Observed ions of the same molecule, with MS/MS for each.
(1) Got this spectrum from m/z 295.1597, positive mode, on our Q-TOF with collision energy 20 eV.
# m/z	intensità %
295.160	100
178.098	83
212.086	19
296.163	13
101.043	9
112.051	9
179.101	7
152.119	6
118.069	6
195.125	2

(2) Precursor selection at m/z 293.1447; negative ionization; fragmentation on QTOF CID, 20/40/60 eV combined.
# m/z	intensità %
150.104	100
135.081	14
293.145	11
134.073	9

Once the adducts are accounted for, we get 294.1524 from 295.1597 as [M+H]+; 294.1520 from 293.1447 as [M-H]-.
{"formula": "C14H22N4OS", "fragments": "from the [M-H]- precursor, 150.104 C8H12N3-; 134.073 C7H8N3-", "smiles": "CSC1(CNC(=O)Nc2cnc(C(C)(C)C)nc2)CC1"}
